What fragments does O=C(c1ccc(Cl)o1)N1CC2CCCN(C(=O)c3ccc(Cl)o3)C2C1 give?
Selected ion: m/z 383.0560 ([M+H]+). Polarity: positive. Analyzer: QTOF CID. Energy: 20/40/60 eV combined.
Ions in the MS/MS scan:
BEGIN PEAKS
72.984 / 5
100.979 / 3
128.974 / 100
226.063 / 2
237.080 / 5
238.065 / 5
253.074 / 3
281.070 / 30
383.057 / 82
END PEAKS
CCS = 183.2
